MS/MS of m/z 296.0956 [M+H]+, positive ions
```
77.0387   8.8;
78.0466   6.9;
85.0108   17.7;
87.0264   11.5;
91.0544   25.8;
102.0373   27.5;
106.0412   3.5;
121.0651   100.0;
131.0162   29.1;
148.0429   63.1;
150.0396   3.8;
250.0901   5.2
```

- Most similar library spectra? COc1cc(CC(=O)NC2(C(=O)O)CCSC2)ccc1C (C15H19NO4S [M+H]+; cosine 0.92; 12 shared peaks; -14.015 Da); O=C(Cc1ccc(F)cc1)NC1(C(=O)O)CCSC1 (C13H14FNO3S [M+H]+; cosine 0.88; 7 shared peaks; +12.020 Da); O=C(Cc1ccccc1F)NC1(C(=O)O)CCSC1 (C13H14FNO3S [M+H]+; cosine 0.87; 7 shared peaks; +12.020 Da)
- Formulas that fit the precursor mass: C13H15FN3O2P (-0.9 ppm), C14H17NO4S (+1.7 ppm), C8H18N5O3PS (+5.2 ppm), C12H14FN5OS (-6.7 ppm); 38 CHNOPSFCl formulas within 10 ppm
- Formula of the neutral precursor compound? C14H17NO4S
- Proposed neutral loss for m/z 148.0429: C9H8O2
- Inferred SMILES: COc1cccc(CC(=O)NC2(C(=O)O)CCSC2)c1
- Can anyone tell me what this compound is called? 3-[2-(3-methoxyphenyl)acetamido]thiolane-3-carboxylic acid
- Instrument: Bruker timsTOF Pro 2
- CE: 20/40/60 eV combined
- Collision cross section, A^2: 163.3
